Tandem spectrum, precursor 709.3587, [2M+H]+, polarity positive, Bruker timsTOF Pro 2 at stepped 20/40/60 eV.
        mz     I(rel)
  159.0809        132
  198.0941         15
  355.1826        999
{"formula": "C21H23FN2O2", "precursor_ion": "C42H47F2N4O4+", "fragments": "159.0809 C11H11O+", "groups": "amide; aniline nitrogen; benzene ring; morpholine; aryl fluoride", "smiles": "O=C(Nc1cc(F)cc(N2CCOCC2)c1)c1ccc2c(c1)CCCC2", "name": "N-[3-fluoro-5-(morpholin-4-yl)phenyl]-5,6,7,8-tetrahydronaphthalene-2-carboxamide"}
